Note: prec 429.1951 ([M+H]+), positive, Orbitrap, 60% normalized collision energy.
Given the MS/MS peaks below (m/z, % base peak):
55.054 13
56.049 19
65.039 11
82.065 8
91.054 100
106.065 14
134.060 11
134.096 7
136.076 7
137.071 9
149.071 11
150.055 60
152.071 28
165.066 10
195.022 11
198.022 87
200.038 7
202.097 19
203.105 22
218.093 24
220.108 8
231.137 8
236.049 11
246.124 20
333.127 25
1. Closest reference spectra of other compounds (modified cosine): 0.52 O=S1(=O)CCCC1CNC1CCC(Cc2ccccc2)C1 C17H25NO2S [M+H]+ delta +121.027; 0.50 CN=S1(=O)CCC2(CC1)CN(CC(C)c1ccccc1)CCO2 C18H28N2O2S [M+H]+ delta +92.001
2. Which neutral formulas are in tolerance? C17H35Cl2N4O2P (+0.8 ppm), C22H28N4O3S (-0.9 ppm), C10H28F3N8O5P (+1.4 ppm); 74 CHNOPSFCl formulas within 5 ppm
3. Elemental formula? C22H28N4O3S
4. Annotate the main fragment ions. 203.105 C11H13N3O+, 202.097 C11H12N3O+, 106.065 C7H8N+, 91.054 C7H7+, 56.049 C3H6N+
5. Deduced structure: CCN(Cc1ccccc1)S(=O)(=O)c1c(C)c(-c2nnc(C3CCC3)o2)n(C)c1C
